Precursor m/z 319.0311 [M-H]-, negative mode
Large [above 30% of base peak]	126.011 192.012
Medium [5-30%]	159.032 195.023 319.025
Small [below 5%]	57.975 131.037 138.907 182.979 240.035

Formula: C15H13ClN2O2S
Groups: aniline nitrogen; benzene ring; aryl chloride
Smiles: S=C(NCc1ccc2c(c1)OCO2)Nc1ccc(Cl)cc1
Name: 1-(1,3-benzodioxol-5-ylmethyl)-3-(4-chlorophenyl)thiourea
Instrument: Orbitrap ID-X
Collision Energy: merged NCE 20/30/60
